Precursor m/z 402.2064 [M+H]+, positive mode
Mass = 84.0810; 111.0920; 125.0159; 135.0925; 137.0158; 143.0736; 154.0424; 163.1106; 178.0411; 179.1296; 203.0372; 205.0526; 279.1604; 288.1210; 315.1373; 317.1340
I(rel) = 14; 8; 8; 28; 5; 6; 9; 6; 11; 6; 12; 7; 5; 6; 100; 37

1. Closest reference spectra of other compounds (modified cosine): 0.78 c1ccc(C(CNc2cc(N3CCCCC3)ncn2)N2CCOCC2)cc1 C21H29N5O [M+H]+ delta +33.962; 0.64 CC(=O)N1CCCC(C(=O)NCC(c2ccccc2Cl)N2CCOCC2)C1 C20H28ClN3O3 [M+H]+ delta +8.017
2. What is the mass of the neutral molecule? 401.1982
3. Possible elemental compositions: C26H27NO3 (+0.1 ppm), C21H28ClN5O (+2.2 ppm), C16H33FNO7P (+3.1 ppm), C21H27F4NO2 (+3.3 ppm), C20H32ClNO5 (+5.5 ppm); 78 CHNOPSFCl formulas within 10 ppm
4. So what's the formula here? C21H28ClN5O
5. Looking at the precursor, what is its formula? C21H29ClN5O+
6. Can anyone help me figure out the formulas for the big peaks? 315.1373 C17H20ClN4+; 205.0526 C11H10ClN2+; 178.0411 C10H9ClN+; 154.0424 C8H9ClN+; 143.0736 C10H9N+; 125.0159 C7H6Cl+; 111.0920 C6H11N2+; 84.0810 C5H10N+
7. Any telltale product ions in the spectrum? 125.0159 = chlorobenzyl, 84.0810 = tetrahydropyridinium (piperidine type)
8. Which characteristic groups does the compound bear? tertiary amine; benzene ring; piperidine; morpholine; pyrimidine; aryl chloride
9. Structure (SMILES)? Clc1cccc(C(CNc2cc(N3CCCCC3)ncn2)N2CCOCC2)c1
10. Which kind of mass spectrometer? Bruker timsTOF Pro 2
11. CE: 60 eV
12. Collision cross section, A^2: 201.6
